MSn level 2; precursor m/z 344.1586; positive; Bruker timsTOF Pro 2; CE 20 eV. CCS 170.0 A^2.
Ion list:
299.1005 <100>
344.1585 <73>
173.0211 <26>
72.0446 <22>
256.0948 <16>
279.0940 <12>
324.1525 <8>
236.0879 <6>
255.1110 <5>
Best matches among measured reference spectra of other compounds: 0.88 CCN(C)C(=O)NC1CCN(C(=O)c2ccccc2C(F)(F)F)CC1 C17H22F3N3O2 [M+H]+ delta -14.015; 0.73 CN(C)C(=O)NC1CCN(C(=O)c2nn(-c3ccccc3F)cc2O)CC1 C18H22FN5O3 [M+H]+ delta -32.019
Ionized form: [M+H]+
Formula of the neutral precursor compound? C16H20F3N3O2
What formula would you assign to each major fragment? 299.1005 C14H14F3N2O2+; 279.0940 C14H13F2N2O2+; 256.0948 C13H13F3NO+; 173.0211 C8H4F3O+; 72.0446 C3H6NO+
Can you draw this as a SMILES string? CN(C)C(=O)NC1CCN(C(=O)c2ccccc2C(F)(F)F)CC1
